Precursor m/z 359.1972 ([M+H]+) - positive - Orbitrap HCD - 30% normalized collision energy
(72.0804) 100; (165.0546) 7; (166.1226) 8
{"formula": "C20H26N2O4", "precursor_ion": "C20H27N2O4+", "fragments": "166.1226 C10H16NO+, 165.0546 C9H9O3+, 72.0804 C4H10N+", "class": "Benzenoids > Benzene and substituted derivatives > Benzoic acids and derivatives", "smiles": "COc1ccc(C(=O)NCc2ccc(OCCN(C)C)cc2)cc1OC", "name": "Itopride"}
